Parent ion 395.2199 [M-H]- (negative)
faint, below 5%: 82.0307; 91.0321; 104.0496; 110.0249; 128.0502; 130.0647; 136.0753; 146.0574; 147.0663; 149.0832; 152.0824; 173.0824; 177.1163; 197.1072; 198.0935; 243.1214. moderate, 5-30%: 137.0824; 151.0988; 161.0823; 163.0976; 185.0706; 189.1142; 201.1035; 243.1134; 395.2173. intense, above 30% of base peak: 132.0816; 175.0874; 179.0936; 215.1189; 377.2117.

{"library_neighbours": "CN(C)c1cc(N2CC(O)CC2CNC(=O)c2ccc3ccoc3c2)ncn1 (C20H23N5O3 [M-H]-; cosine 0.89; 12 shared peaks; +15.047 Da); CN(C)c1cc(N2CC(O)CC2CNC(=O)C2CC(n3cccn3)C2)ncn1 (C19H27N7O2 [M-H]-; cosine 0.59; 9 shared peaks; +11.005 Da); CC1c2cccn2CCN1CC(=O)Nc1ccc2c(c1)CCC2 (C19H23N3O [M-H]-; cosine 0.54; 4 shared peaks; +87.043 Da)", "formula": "C21H28N6O2", "fragments": "377.2117 C21H25N6O-, 215.1189 C13H15N2O-, 189.1142 C10H13N4-, 179.0936 C8H11N4O-, 175.0874 C10H11N2O-, 151.0988 C7H11N4-, 137.0824 C6H9N4-, 132.0816 C9H10N-", "neutral_losses": "H2O (water) to 377.2117", "smiles": "CN(C)c1cc(N2CC(O)CC2CNC(=O)c2cncc3c2CCCC3)ncn1", "instrument": "Bruker timsTOF Pro 2", "collision_energy": "40 eV", "ccs": "200.1"}
